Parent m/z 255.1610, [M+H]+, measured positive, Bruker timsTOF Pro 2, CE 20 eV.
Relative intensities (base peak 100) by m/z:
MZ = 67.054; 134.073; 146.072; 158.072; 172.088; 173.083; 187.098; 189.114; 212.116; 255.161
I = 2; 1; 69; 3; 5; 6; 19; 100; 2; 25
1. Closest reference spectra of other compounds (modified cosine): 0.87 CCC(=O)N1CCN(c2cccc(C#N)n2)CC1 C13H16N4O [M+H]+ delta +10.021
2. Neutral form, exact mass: 254.1531
3. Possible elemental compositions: C15H18N4 (+2.3 ppm), C7H22N6O2S (+4.8 ppm), C11H24ClFN2O (-9.4 ppm); 10 CHNOPSFCl formulas within 10 ppm
4. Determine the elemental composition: C15H18N4
5. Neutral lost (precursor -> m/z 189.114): C5H6
6. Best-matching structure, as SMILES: C#CC(C)(C)N1CCN(c2ncccc2C#N)CC1
7. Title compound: 2-[4-(2-methylbut-3-yn-2-yl)piperazin-1-yl]pyridine-3-carbonitrile
